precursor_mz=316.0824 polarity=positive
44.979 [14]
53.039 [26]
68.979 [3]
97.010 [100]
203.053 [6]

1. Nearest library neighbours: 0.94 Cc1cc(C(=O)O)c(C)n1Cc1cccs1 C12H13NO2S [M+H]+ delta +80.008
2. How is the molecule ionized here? [M+H]+
3. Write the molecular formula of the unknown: C17H17NOS2
4. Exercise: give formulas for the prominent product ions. 203.053 C12H11OS+, 97.010 C5H5S+
5. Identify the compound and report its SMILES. c1csc(CNCc2ccc(OCc3cccs3)cc2)c1
6. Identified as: N-[4-(2-thienylmethoxy)benzyl]-N-(2-thienylmethyl)amine
7. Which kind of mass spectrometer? Orbitrap ID-X, MSn scans merged into one pseudo-MS2
8. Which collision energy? stepped or merged NCE 15/20/40/60
